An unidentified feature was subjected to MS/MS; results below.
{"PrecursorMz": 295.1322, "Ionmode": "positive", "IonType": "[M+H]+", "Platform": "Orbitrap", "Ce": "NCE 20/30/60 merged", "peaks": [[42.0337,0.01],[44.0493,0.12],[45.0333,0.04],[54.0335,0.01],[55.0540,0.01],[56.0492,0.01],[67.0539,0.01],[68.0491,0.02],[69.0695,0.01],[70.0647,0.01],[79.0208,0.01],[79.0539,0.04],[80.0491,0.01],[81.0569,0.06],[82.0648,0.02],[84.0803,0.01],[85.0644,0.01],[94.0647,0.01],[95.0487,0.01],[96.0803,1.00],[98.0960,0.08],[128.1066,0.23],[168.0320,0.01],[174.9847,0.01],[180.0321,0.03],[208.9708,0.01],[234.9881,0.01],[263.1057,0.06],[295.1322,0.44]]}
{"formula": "C14H19ClN4O", "smiles": "COCC1(CNc2nc(C)c(C#N)cc2Cl)CCCN1"}
